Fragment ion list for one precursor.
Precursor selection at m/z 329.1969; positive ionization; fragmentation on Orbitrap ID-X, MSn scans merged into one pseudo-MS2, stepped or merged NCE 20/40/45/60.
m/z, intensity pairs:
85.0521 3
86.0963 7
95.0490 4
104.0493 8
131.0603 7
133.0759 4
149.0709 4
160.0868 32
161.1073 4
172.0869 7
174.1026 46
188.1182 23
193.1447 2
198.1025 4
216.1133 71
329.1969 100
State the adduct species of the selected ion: [M+H]+. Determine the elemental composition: C18H24N4O2. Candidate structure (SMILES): Cc1cc(C)c(C#N)c(N2CCOC(C(=O)N3CCCCC3)C2)n1.
